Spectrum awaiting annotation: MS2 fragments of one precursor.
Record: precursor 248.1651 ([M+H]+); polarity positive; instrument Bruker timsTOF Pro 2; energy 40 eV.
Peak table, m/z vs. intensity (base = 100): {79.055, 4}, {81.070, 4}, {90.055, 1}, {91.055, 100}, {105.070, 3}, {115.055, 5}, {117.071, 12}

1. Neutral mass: 247.1572
2. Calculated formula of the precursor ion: C15H22NO2+
3. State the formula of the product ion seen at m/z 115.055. C9H7+
4. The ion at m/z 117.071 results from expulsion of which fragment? C6H13NO2
5. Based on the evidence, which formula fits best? C15H21NO2
6. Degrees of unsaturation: 6
7. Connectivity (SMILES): COCC(=O)NC1CCC(c2ccccc2)CC1
8. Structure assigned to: 2-methoxy-N-(4-phenylcyclohexyl)acetamide
